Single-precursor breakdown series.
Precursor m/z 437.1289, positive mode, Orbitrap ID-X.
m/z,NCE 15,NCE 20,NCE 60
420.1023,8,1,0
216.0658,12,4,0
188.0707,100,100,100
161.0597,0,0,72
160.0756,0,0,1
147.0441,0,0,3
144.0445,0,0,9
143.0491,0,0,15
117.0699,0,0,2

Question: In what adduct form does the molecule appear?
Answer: [M+NH4]+
Question: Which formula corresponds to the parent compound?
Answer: C19H18FN3O5S
Question: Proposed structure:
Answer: Cc1ccc2c(c1)C(=O)N(C(C)C(=O)Nc1ccc(F)c(NS(C)(=O)=O)c1)C2=O
